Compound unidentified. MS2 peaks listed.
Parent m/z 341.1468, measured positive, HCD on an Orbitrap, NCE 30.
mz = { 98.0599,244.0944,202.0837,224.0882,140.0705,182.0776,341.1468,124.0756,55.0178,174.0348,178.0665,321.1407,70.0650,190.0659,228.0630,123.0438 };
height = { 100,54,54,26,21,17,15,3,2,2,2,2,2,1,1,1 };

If [M+H]+ is correct, the neutral compound is 341.1468 - 1.0073 = 340.1395 Da.
A 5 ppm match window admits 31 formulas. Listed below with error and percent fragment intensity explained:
C11H21FN4O7 +0.3 ppm, 98%
C15H16N8O2 -0.3 ppm, 98%
C17H19F3N2O2 -1.0 ppm, 100%
C12H25FN4O2S2 -2.3 ppm, 98%
C14H20N4O6 +3.6 ppm, 98%
Peak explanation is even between C17H19F3N2O2 and C15H16N8O2. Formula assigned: C17H19F3N2O2 (-1.0 ppm, RDBE 8).
Fragment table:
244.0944 C12H13F3NO+, loss of C5H7NO
224.0882 C12H12F2NO+, loss of C5H8FNO
202.0837 C10H11F3N+, loss of C7H9NO2
182.0776 C10H10F2N+, loss of C7H10FNO2
140.0705 C7H10NO2+, loss of C10H10F3N
124.0756 C7H10NO+, loss of C10H10F3NO
98.0599 C5H8NO+, loss of C12H12F3NO
The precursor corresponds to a C17H19F3N2O2 species with structure O=C1CCCC(CC(=O)N2CCc3cccc(C(F)(F)F)c3C2)N1.
